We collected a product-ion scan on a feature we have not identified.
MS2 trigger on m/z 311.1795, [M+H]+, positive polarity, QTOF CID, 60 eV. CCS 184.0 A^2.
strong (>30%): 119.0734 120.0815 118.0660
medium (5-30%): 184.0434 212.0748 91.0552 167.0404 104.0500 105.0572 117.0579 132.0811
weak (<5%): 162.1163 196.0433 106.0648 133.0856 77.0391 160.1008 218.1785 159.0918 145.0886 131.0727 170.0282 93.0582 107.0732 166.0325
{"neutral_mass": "310.1715", "formula": "C16H26N2O2S", "rdbe": "5", "smiles": "CCS(=O)(=O)c1ccc(N2CCN(CC(C)C)CC2)cc1"}
